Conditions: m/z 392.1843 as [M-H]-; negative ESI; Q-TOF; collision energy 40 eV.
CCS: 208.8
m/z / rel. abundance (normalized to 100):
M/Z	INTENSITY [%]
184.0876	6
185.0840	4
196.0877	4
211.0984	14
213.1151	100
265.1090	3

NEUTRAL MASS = 393.1913
CANDIDATE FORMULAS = C20H23N7O2 (+0.6 ppm), C14H29Cl2N9 (-1.8 ppm), C10H29FN7O6P (+3.8 ppm), C10H30ClFN9O2P (-4.3 ppm); 76 CHNOPSFCl formulas within 10 ppm
FORMULA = C20H23N7O2
FRAGMENTS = 213.1151 C12H13N4-; 211.0984 C12H11N4-; 196.0877 C12H10N3-; 185.0840 C10H9N4-; 184.0876 C11H10N3-
SMILES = C(n1cc(C(=O)N2CCCC2c2nc(-c3ccccc3)n[nH]2)nn1)C1(C)COC1
